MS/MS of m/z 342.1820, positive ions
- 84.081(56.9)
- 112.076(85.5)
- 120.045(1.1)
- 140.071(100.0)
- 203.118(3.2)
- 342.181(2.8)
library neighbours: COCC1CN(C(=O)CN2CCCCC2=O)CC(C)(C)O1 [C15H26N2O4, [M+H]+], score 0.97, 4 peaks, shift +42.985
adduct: [M+H]+
neutral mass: 341.1739
formula: C19H23N3O3
fragments: 203.118 C12H15N2O+, 140.071 C7H10NO2+, 112.076 C6H10NO+, 84.081 C5H10N+
rdbe: 10
smiles: O=C1CCCCN1CC(=O)N1CCCCC1c1nc2ccccc2o1
name: 1-{2-[2-(1,3-benzoxazol-2-yl)piperidin-1-yl]-2-oxoethyl}piperidin-2-one
instrument: Bruker timsTOF Pro 2
collision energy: stepped 20/40/60 eV
ccs: 176.9
